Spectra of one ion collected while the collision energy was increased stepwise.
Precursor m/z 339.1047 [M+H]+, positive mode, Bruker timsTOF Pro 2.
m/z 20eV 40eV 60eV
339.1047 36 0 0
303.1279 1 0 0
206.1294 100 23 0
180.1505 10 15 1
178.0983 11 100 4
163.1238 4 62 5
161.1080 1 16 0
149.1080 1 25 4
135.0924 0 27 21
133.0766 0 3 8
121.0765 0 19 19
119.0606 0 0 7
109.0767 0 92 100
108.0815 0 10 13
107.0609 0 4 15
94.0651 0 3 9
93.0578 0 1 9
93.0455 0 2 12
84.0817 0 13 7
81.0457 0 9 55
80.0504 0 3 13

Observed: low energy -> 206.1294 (C11H16N3O+) base peak; high energy -> 109.0767 (C6H9N2+) base peak.
fragments	206.1294 C11H16N3O+; 180.1505 C10H18N3+; 178.0983 C9H12N3O+; 163.1238 C10H15N2+; 161.1080 C10H13N2+; 149.1080 C9H13N2+; 135.0924 C8H11N2+; 121.0765 C7H9N2+
formula	C15H19ClN4OS
smiles	CCn1cc(C2CCN(C(=O)Nc3ccsc3Cl)CC2)cn1
